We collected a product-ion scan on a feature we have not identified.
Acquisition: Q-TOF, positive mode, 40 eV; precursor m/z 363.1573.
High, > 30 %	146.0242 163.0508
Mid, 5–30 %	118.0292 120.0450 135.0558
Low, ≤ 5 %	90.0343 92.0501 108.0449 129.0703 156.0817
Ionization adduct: [M+H]+. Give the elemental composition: C19H18N6O2. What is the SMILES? NC(=O)Nc1cccc(C(=O)N2CC(n3cc(-c4ccccc4)nn3)C2)c1.
